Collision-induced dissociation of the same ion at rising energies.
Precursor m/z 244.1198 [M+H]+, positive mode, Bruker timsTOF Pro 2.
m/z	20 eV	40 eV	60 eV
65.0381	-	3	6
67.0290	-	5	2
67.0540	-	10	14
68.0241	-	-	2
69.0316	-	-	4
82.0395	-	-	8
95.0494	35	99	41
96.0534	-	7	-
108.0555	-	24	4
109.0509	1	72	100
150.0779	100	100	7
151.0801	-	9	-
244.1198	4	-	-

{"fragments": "150.0779 C6H8N5+; 95.0494 C6H7O+; 67.0540 C5H7+", "formula": "C12H13N5O", "smiles": "Cc1cc(NC(C)c2ccco2)n2ncnc2n1"}
